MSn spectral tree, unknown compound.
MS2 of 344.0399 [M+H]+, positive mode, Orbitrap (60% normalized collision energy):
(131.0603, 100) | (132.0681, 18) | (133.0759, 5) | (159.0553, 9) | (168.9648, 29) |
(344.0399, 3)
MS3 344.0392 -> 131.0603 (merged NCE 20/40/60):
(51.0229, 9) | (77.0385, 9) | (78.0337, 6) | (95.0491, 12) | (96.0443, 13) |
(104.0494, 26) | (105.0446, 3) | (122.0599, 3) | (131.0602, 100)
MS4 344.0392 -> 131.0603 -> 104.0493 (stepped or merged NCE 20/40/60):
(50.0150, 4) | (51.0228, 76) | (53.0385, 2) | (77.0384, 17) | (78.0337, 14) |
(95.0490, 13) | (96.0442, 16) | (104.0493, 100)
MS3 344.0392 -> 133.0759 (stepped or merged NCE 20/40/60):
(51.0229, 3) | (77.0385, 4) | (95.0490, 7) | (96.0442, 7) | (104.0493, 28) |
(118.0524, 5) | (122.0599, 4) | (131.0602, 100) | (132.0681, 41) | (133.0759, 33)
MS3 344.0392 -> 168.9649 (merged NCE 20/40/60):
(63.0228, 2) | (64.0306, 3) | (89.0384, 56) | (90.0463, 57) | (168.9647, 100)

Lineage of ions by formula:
C16H15BrN3O+ -(C8H8BrNO)-> C8H7N2+ -(CHN)-> C7H6N+
C16H15BrN3O+ -(C8H6BrNO)-> C8H9N2+
C16H15BrN3O+ -(C9H9N3O)-> C7H6Br+
FORMULA	C16H14BrN3O
SMILES	O=C(Cc1c[nH]c2ncccc12)NCc1cccc(Br)c1
NAME	N-[(3-BROMOPHENYL)METHYL]-2-{1H-PYRROLO[2,3-B]PYRIDIN-3-YL}ACETAMIDE
